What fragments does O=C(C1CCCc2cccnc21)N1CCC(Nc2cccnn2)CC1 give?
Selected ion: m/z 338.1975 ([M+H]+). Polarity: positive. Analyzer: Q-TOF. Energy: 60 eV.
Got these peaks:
# intense (> 30 %)
96.0561 [C4H6N3+] 117.0576 [C8H7N+] 132.0808 [C9H10N+]
# moderate (5–30 %)
84.0808 [C5H10N+] 92.0505 [C6H6N+] 93.0574 [C6H7N+] 105.0717 [C8H9+] 117.1047 130.0663 [C9H8N+] 130.0716 134.0702 160.0745
# faint (≤ 5 %)
82.0669 [C5H8N+] 89.0390 [C7H5+] 115.0533 [C9H7+] 119.0614 [C7H7N2+] 131.0746 [C9H9N+] 162.1056 [C9H12N3+]
